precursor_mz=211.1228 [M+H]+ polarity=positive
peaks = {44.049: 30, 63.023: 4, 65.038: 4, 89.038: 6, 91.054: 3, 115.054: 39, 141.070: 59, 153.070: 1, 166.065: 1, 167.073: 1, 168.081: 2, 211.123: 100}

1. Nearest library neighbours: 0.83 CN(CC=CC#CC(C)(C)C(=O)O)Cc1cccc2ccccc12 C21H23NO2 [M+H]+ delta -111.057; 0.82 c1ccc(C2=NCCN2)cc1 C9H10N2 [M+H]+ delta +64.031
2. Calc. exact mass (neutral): 210.1157
3. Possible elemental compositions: C14H14N2 (-0.8 ppm), C6H18N4O2S (+2.3 ppm)
4. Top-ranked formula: C14H14N2
5. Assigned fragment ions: 141.070 C11H9+, 91.054 C7H7+, 44.049 C2H6N+
6. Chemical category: Naphthalenes
7. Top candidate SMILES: c1ccc2c(CC3=NCCN3)cccc2c1
8. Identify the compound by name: naphazoline
9. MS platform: Orbitrap ID-X, MSn scans merged into one pseudo-MS2
10. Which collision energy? merged NCE 20/40/45/60
